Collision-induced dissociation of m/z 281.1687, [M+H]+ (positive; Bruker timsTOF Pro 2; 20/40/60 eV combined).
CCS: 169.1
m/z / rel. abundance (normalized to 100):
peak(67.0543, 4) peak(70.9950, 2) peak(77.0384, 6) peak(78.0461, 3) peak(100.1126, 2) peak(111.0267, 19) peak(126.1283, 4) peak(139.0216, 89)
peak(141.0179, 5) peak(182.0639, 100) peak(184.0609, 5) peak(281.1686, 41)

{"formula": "C15H24N2OS", "groups": "amide, tertiary amine, piperidine, thiophene", "smiles": "Cc1cc(C(=O)NCCN2CCCC(C)C2)c(C)s1"}
